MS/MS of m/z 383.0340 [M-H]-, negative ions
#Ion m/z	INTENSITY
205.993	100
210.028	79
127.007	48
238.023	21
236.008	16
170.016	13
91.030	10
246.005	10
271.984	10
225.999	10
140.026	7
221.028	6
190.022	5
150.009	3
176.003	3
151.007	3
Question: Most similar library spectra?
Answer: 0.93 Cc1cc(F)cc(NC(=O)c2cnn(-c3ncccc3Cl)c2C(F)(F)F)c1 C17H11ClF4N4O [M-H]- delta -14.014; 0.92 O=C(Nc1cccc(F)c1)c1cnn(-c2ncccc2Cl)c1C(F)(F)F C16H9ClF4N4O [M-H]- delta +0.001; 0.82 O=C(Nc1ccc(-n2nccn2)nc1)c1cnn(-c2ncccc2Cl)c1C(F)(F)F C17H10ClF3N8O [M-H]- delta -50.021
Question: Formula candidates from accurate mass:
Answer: C11H15ClFN4O6P (+2.9 ppm), C16H9ClF4N4O (+3.1 ppm), C13H13ClF4N4OS (-5.7 ppm), C19H8ClF3N4 (+6.0 ppm), C15H22Cl2O3S2 (+6.6 ppm); 221 CHNOPSFCl formulas within 10 ppm
Question: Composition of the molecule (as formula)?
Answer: C16H9ClF4N4O
Question: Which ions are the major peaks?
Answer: 238.023 C10H3F3N3O-; 210.028 C9H3F3N3-; 205.993 C9H2ClFN3-
Question: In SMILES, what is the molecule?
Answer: O=C(Nc1ccc(F)cc1)c1cnn(-c2ncccc2Cl)c1C(F)(F)F
Question: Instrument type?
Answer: Bruker timsTOF Pro 2
Question: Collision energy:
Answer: 40 eV
Question: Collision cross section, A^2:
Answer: 193.1
